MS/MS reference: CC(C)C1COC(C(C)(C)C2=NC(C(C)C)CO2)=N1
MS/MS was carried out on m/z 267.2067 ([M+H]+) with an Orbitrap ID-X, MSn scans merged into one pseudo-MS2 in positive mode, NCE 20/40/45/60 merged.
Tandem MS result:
| Ion m/z | Relative % |
| ---: | ---: |
| 41.038 | 8 |
| 45.033 | 6 |
| 68.049 | 13 |
| 69.070 | 26 |
| 70.065 | 6 |
| 113.071 | 4 |
| 125.071 | 6 |
| 139.086 | 3 |
| 181.133 | 41 |
| 267.207 | 100 |
